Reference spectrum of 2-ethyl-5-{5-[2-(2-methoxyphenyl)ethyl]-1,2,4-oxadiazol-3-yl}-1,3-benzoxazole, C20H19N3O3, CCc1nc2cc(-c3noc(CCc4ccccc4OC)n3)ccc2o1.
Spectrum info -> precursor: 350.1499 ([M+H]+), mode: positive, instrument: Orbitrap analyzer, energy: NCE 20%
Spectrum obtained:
strong (>30%): 121.0652 [C8H9O+] 350.1526 [C20H20N3O3+]
medium (5-30%): 135.0810 [C9H11O+] 163.0762 188.0829 [C10H10N3O+]
